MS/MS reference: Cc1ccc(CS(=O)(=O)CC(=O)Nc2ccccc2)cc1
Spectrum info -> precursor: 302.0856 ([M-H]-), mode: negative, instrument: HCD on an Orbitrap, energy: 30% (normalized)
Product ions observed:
63.962 100 O2S-
183.048 17 C9H11O2S-
209.027 9 C10H9O3S-
197.015 8 C8H7NO3S-
119.086 7
79.957 5 O3S-
132.045 4 C8H6NO-
